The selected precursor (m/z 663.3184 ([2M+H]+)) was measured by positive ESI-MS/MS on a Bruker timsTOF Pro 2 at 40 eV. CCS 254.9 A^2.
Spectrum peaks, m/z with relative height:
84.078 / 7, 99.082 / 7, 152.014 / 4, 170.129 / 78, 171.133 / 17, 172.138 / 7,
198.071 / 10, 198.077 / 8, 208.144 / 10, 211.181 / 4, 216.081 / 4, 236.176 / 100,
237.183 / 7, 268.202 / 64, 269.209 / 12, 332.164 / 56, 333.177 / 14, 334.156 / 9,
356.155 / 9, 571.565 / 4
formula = C14H25N3O4S
smiles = C1CC(COC)(S(=O)(=O)N2CCCC(N3CCNC3=O)C2)C1
